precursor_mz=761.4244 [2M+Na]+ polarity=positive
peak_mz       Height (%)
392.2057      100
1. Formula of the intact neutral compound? C20H27N5O2
2. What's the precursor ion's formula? C40H54N10NaO4+
3. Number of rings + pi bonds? 10
4. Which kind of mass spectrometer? Bruker timsTOF Pro 2
5. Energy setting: 20/40/60 eV combined
6. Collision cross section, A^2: 275.1
